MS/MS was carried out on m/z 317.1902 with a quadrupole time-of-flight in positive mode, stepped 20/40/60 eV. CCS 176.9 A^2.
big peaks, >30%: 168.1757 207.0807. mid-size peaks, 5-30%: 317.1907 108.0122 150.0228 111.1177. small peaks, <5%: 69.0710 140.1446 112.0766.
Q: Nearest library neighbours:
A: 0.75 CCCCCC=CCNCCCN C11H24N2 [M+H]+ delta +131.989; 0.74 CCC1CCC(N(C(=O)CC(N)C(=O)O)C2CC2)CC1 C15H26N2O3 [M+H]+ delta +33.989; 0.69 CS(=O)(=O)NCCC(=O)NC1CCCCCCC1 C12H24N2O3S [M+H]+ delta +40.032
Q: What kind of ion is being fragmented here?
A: [M+H]+
Q: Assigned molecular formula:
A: C15H28N2O3S
Q: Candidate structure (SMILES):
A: CCC1CCC(N(C(=O)CCNS(C)(=O)=O)C2CC2)CC1
